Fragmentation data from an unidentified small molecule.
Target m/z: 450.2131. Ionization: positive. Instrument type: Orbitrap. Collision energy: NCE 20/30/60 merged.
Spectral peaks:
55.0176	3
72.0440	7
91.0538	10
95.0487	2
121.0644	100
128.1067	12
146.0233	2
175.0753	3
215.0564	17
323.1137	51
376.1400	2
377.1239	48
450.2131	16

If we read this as [M+H]+, the neutral should be 450.2131 - 1.0073 = 449.2058 Da.
There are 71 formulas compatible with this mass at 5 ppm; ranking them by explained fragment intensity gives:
C24H35NO3S2 0.0 ppm, 100%
C19H28ClN9O2 +0.8 ppm, 100%
C24H27N5O4 -1.1 ppm, 100%
Rather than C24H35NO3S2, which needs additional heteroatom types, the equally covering C24H27N5O4 is selected (-1.1 ppm, RDBE 14).
Key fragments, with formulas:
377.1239 C20H17N4O4+, loss of C4H11N
323.1137 C17H15N4O3+, loss of C7H13NO
215.0564 C10H7N4O2+, loss of C14H21NO2
128.1067 C7H14NO+, loss of C17H14N4O3
121.0644 C8H9O+, loss of C16H19N5O3
91.0538 C7H7+, loss of C17H21N5O4; benzyl/tropylium
72.0440 C3H6NO+, loss of C21H22N4O3
Solution: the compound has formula C24H27N5O4 and SMILES CCC(C)NC(=O)CCn1c(=O)c2ccccc2n2c(=O)n(Cc3cccc(OC)c3)nc12.
